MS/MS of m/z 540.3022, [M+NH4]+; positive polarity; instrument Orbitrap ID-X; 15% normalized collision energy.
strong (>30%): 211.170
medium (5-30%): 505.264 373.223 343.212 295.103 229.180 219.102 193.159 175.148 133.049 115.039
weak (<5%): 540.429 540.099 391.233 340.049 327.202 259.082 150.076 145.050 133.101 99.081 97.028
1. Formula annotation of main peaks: 505.264 C24H41O11+; 373.223 C19H33O7+; 229.180 C13H25O3+; 211.170 C13H23O2+; 193.159 C13H21O+
2. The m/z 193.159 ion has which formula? C13H21O+
3. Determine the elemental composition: C24H42O12
4. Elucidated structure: C1(O)C(COC2OCC(O)(CO)C2O)OC(OC2CC(C)(C)C3(CCC(C)O3)C(C)(O)C2)C(O)C1O
